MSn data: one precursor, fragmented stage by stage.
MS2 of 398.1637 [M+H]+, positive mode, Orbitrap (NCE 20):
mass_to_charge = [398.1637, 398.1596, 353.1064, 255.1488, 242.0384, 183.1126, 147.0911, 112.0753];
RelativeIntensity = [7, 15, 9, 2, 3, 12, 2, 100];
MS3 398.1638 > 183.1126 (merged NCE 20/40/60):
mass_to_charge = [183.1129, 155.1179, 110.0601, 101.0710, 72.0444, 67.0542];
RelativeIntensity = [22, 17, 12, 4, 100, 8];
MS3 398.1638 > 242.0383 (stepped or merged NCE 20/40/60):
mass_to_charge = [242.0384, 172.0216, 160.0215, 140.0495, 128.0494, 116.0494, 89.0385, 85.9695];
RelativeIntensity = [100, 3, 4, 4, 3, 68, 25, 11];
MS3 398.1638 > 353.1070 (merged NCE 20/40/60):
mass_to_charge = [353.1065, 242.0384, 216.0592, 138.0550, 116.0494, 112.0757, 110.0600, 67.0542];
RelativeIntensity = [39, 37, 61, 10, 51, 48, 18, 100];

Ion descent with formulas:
C20H24N5O2S+ -(C11H9N3S)-> C9H15N2O2+
C20H24N5O2S+ -(C8H16N2O)-> C12H8N3OS+
C20H24N5O2S+ -(C2H7N)-> C18H17N4O2S+
What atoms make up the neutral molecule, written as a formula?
C20H23N5O2S
Annotation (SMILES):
CN(C)C(=O)N1CCC(C(=O)Nc2ncc(Cc3ccc(C#N)cc3)s2)CC1
